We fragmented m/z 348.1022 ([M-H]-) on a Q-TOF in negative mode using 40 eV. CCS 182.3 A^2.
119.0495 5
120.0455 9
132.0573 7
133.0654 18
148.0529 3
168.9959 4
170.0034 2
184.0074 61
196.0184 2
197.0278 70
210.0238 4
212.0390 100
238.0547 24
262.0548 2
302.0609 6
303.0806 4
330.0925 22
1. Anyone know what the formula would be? C16H19N3O4S
2. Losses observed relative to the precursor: H2O (water) to 330.0925
3. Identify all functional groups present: alcohol, sulfonamide, benzene ring, pyrazole
4. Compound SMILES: O=S(=O)(NC1CC(O)C1n1cccn1)c1ccc2c(c1)CCCO2
